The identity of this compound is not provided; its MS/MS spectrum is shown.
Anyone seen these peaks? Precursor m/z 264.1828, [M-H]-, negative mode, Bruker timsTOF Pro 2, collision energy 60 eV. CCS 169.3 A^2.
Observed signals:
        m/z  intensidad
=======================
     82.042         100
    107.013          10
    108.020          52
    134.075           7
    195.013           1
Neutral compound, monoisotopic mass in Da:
265.1903
What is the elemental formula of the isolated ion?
C13H22N5O-
Major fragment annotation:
108.020 C4H2N3O-; 107.013 C4HN3O-; 82.042 C3H4N3-
Which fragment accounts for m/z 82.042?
C3H4N3-
m/z 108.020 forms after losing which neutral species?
C9H20N2
Q: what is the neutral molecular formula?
C13H23N5O
What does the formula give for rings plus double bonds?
5
Structural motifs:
tertiary amine; urea; piperazine; pyrazole
Q: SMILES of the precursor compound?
C(C)(C)n1nccc1NC(=O)N1CCN(C)CC1C
